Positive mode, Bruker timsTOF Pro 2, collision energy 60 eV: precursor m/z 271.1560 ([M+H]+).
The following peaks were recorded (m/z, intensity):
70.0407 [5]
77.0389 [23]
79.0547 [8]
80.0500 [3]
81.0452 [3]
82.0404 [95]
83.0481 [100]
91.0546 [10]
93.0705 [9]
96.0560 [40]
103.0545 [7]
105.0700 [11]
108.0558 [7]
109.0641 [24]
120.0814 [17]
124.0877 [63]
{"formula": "C15H18N4O", "smiles": "Cc1ccc(NC(=O)c2nnc3n2CCCC3)cc1C"}
